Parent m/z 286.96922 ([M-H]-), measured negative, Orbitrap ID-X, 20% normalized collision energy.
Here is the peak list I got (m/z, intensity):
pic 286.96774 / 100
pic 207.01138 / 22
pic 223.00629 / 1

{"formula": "C10H8O6S2", "smiles": "c12cccc(S(=O)(=O)O)c1cccc2S(=O)(=O)O", "name": "1,5-NAPHTHALENEDISULFONIC ACID"}
